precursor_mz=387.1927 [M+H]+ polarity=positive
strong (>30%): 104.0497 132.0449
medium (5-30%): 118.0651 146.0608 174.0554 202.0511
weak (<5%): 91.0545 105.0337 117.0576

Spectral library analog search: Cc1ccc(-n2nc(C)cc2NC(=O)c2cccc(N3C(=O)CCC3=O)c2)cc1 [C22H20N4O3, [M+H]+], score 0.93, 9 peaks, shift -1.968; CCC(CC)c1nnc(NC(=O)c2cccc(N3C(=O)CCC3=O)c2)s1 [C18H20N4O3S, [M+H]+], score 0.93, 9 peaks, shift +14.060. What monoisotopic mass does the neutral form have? 386.1842. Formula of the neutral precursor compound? C21H26N2O5. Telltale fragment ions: 105.0337 = benzoyl. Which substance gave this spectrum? 1-[(cyclohexylmethyl)carbamoyl]ethyl 3-(2,5-dioxopyrrolidin-1-yl)benzoate. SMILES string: CC(OC(=O)c1cccc(N2C(=O)CCC2=O)c1)C(=O)NCC1CCCCC1. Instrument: Bruker timsTOF Pro 2. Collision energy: 60 eV. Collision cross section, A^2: 204.4.
